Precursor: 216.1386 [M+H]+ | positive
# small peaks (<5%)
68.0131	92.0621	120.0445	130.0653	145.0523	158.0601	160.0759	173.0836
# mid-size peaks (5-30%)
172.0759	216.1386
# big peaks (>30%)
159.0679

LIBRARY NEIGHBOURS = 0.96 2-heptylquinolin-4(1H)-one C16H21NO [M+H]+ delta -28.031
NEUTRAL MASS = 215.1310
FORMULA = C14H17NO
PRECURSOR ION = C14H18NO+
FRAGMENTS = 172.0759 C11H10NO+; 159.0679 C10H9NO+; 158.0601 C10H8NO+; 130.0653 C9H8N+
CLASS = Organoheterocyclic compounds / Quinolines and derivatives
SMILES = CCCCCc1cc(=O)c2ccccc2[nH]1
NAME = 2-Pentyl-1H-quinolin-4-one
INSTRUMENT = Orbitrap ID-X
COLLISION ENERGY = 60% (normalized)
